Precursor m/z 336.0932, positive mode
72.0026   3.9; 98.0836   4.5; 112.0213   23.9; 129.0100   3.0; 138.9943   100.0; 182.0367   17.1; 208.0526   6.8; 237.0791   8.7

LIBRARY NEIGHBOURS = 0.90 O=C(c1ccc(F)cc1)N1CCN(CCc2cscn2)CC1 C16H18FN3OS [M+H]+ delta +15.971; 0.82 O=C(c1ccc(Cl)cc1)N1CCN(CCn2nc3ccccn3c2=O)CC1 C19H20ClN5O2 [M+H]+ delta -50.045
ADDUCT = [M+H]+
NEUTRAL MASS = 335.0859
FORMULA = C16H18ClN3OS
PRECURSOR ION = C16H19ClN3OS+
FRAGMENTS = 237.0791 C12H14ClN2O+, 208.0526 C11H11ClNO+, 182.0367 C9H9ClNO+, 138.9943 C7H4ClO+, 112.0213 C5H6NS+, 98.0836 C5H10N2+
GROUPS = amide, tertiary amine, benzene ring, piperazine, thiazole, aryl chloride
SMILES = Cc1csc(CN2CCN(C(=O)c3cccc(Cl)c3)CC2)n1
INSTRUMENT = Orbitrap ID-X
COLLISION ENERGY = NCE 60%
